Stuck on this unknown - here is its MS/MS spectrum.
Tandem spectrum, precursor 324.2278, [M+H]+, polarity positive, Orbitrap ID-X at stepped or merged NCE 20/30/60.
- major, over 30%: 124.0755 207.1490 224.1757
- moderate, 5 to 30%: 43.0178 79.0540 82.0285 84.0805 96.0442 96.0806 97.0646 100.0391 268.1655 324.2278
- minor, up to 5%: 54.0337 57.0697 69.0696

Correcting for [M+H]+, the parent compound comes out at 324.2278 - 1.0073 = 323.2205 Da.
8 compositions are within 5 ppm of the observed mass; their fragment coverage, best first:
C17H29N3O3 -1.1 ppm, 100%
C11H30N7O2P +2.1 ppm, 63%
C10H26FN9O2 +3.6 ppm, 63%
C10H29N9OS -3.3 ppm, 16%
C15H31F2N3S -0.5 ppm, 13%
Of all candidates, C17H29N3O3 explains the product ions best (-1.1 ppm, RDBE 5).
Explaining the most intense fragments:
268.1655 C13H22N3O3+, loss of butene (C4H8)
224.1757 C12H22N3O+, loss of a Boc group, as isobutene + CO2 (C5H8O2)
207.1490 C12H19N2O+, loss of C5H11NO2
124.0755 C7H10NO+, loss of C10H20N2O2
96.0806 C6H10N+, loss of C11H20N2O3
84.0805 C5H10N+, loss of C12H20N2O3; tetrahydropyridinium (piperidine type)
82.0285 C4H4NO+, loss of C13H26N2O2
These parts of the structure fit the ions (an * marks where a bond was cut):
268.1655 *OC(=O)NC1CCN(Cc2ncoc2C(C)C)CC1
224.1757 *NC1CCN(Cc2ncoc2C(C)C)CC1
207.1490 *C1CCN(Cc2ncoc2C(C)C)CC1
124.0755 *Cc1ncoc1C(C)C
Identified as tert-butyl N-(1-{[5-(propan-2-yl)-1,3-oxazol-4-yl]methyl}piperidin-4-yl)carbamate (C17H29N3O3); SMILES: CC(C)c1ocnc1CN1CCC(NC(=O)OC(C)(C)C)CC1
